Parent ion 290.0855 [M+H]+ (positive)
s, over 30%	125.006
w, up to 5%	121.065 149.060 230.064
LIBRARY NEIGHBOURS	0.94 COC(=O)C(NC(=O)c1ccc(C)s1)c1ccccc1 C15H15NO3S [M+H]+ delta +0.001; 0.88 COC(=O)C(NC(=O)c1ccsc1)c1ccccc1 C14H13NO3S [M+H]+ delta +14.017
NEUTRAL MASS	289.0773
FORMULA	C15H15NO3S
FRAGMENTS	230.064 C13H12NOS+, 125.006 C6H5OS+
SMILES	COC(=O)C(NC(=O)c1sccc1C)c1ccccc1
INSTRUMENT	Bruker timsTOF Pro 2
COLLISION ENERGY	20 eV
CCS	163.0
